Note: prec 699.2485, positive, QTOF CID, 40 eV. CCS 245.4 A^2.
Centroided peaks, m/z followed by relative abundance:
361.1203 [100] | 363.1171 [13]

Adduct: [2M+Na]+
Formula: C16H22N2O4S
